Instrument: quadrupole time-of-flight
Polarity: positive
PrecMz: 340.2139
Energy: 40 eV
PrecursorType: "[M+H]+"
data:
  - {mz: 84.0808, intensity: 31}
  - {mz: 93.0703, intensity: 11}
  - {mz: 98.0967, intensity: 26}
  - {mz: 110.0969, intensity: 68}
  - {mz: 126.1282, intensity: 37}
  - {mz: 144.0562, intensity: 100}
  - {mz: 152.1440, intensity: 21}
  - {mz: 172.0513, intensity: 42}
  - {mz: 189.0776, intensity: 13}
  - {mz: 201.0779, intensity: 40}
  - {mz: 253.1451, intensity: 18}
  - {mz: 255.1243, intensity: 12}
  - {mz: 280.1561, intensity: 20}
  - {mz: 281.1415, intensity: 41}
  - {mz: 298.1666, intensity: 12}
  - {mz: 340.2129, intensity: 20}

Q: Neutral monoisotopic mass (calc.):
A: 339.2059
Q: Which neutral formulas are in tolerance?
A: C19H25N5O (+2.1 ppm), C13H27F2N5O3 (-4.6 ppm), C16H31F2NO2S (+6.7 ppm), C16H35ClNO2P (-8.2 ppm), C17H35Cl2NO (-8.7 ppm); 21 CHNOPSFCl formulas within 10 ppm
Q: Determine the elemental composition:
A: C19H25N5O
Q: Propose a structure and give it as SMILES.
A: CC(C)N1C2CCC1CN(C(=O)c1cc(-n3cccn3)ccn1)CC2
Q: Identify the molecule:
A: 9-(propan-2-yl)-3-[4-(1H-pyrazol-1-yl)pyridine-2-carbonyl]-3,9-diazabicyclo[4.2.1]nonane
